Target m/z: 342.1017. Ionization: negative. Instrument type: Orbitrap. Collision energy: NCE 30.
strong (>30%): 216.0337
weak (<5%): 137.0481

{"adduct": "[M-H]-", "neutral_mass": "343.1090", "candidate_formulas": "C15H21NO6S (+0.1 ppm), C13H21ClF3N3S (-2.1 ppm), C13H18ClF4N3O (+4.4 ppm); 33 CHNOPSFCl formulas within 5 ppm", "formula": "C15H21NO6S", "fragments": "216.0337 C8H10NO4S-", "smiles": "COc1ccc(OC)c(S(=O)(=O)NC2(CC(=O)O)CCCC2)c1"}
